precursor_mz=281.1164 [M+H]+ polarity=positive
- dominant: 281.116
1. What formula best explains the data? C13H17ClN4O
2. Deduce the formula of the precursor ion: C13H18ClN4O+
3. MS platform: Orbitrap ID-X
4. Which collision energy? NCE 20%
